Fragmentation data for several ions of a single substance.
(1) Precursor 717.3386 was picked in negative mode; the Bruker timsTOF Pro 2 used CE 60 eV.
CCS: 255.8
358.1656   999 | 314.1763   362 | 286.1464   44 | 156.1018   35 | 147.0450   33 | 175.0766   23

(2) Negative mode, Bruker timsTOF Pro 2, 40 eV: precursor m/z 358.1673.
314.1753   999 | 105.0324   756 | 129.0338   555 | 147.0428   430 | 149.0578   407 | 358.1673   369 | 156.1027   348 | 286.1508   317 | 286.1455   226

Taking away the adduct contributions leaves 359.1729 from 717.3386 as [2M-H]-, 359.1746 from 358.1673 as [M-H]-.
Q: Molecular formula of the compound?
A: C20H25NO5
Q: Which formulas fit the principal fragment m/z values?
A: from the [2M-H]- precursor, 358.1656 C20H24NO5-; 314.1763 C19H24NO3-; 286.1464 C17H20NO3-; 156.1018 C8H14NO2-; 147.0450 C9H7O2-
Q: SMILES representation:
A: O=C(O)CCC1CCCCN1C(=O)C1CC1c1ccc2c(c1)OCCO2
